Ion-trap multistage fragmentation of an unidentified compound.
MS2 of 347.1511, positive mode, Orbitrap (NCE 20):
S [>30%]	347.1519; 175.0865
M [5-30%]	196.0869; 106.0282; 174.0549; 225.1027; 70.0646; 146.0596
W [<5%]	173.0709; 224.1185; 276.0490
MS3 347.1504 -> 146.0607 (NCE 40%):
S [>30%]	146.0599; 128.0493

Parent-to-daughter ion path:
C20H19N4O2+ -(C11H11N3O)-> C9H8NO+
- Ion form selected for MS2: [M+H]+
- What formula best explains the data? C20H18N4O2
- Proposed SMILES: O=C(NC1CCN(C(=O)c2ccncc2)C1)c1ccc2ccccc2n1
